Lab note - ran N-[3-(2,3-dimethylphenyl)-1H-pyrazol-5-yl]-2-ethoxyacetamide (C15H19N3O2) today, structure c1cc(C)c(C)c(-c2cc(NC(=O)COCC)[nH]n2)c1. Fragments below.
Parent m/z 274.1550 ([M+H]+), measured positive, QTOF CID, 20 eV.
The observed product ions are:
mz,intensity,formula
171.0923,3,C11H11N2+
188.1189,7,C11H14N3+
200.1190,100,C12H14N3+
216.1503,5,C13H18N3+
226.1341,2,C14H16N3+
228.1138,65,C13H14N3O+
246.1607,13,C14H20N3O+
256.1450,9,C15H18N3O+
274.1556,85,C15H20N3O2+
Ion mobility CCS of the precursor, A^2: 170.4
